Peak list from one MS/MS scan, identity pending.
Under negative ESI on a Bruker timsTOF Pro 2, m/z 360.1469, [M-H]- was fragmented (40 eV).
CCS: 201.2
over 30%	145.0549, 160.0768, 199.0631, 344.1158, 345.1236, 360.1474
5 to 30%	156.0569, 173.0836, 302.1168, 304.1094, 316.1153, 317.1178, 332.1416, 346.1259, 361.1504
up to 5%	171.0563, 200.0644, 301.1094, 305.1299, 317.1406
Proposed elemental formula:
C20H19N5O2
Give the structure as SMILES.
Cc1n[nH]c(-c2ccc(NC(=O)c3ccc4c(c3)C(C)(C)C(=O)N4)cc2)n1
